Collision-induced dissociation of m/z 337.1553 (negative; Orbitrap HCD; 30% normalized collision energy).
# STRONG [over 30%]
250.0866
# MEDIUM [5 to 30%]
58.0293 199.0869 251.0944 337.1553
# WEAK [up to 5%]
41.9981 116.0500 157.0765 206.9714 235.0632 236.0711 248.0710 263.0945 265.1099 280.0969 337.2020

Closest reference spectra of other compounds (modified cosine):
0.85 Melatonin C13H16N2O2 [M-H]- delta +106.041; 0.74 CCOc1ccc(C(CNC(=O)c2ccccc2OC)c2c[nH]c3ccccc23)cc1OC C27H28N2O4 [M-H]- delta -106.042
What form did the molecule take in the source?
[M-H]-
Monoisotopic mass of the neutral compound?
338.1630
Possible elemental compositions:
C18H24F2N2S (-0.7 ppm), C12H23F5N2O3 (-0.9 ppm), C20H22N2O3 (-1.4 ppm), C11H24FN6O3P (-1.7 ppm); 22 CHNOPSFCl formulas within 5 ppm
Neutral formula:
C20H22N2O3
The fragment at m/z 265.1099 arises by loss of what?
C3H6NO
Substructures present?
amide, methoxy, benzene ring, indole
SMILES:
COc1cccc(C(CNC(C)=O)c2c[nH]c3ccccc23)c1OC
